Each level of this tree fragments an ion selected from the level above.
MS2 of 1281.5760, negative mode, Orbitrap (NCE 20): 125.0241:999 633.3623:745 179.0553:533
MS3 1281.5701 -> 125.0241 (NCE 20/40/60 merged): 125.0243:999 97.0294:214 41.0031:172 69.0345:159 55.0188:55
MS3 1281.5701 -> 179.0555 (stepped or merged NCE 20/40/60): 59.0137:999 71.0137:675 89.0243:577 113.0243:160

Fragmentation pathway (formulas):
C59H93O30- -(C53H88O27)-> C6H5O3-
C59H93O30- -(C53H82O24)-> C6H11O6-
- Determine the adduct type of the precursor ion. [M-H]-
- Neutral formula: C59H94O30
- Class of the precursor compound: Terpene glycosides
- Structure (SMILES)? CC1(C)CCC2(C(=O)OC3OC(COC4OC(COC5OC(CO)C(O)C(O)C5O)C(O)C(O)C4O)C(O)C(OC4OC(CO)C(O)C(O)C4O)C3O)C(O)CC3(C)C(=CCC4C5(C)CCC(OC6OCC(O)C(O)C6O)C(C)(C(=O)O)C5CCC43C)C2C1
- Occurs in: Saponaria officinalis
